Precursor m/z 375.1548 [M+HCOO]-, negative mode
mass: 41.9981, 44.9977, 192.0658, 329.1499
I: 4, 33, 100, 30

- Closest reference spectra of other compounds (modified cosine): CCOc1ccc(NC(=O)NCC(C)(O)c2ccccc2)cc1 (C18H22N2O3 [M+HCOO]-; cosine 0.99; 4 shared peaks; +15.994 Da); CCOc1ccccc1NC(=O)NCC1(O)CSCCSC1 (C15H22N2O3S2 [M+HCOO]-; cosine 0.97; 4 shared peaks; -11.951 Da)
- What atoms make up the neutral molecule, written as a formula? C18H22N2O4
- Precursor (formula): C19H23N2O6-
- RDBE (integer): 9
- Notes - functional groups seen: alcohol, urea, benzene ring, furan
- Structure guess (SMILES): CCOc1ccc(NC(=O)NCC2(O)CCCc3occc32)cc1
- Which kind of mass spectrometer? Orbitrap ID-X
- Collision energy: NCE 20
